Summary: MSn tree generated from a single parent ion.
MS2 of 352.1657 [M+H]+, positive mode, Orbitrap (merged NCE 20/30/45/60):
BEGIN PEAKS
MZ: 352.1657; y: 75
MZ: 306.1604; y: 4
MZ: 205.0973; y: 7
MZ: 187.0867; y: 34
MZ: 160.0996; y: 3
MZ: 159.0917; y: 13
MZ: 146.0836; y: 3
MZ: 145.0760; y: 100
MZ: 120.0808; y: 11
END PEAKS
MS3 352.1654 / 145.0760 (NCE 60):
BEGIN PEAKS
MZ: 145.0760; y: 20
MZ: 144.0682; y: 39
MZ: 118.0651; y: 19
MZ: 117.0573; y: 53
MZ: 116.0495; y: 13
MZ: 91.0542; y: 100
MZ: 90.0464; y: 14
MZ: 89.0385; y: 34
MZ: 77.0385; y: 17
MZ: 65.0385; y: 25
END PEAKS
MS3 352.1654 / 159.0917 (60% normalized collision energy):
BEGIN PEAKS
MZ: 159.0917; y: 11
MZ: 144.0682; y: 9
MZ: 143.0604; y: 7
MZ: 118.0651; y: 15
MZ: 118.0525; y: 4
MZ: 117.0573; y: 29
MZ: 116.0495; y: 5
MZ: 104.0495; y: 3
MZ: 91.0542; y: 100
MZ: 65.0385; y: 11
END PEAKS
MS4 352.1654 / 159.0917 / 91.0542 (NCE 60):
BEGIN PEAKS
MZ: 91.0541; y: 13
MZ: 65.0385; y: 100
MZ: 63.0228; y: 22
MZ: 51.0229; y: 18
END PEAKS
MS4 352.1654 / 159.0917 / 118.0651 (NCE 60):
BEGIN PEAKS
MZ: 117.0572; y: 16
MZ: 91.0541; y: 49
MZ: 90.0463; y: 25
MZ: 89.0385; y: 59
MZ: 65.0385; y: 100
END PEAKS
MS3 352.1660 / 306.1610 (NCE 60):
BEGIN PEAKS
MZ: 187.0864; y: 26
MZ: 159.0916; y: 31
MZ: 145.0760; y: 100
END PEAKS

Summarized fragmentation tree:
C20H22N3O3+, minus C11H13NO3 gives C9H9N2+
C20H22N3O3+, minus C10H11NO3 gives C10H11N2+, minus C3H4N2 gives C7H7+
C20H22N3O3+, minus C10H11NO3 gives C10H11N2+, minus C2H3N gives C8H8N+
C20H22N3O3+, minus CH2O2 gives C19H20N3O+
Q: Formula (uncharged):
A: C20H21N3O3
Q: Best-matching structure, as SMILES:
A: Cn1cnc2cc(CCC(=O)NC(Cc3ccccc3)C(=O)O)ccc21
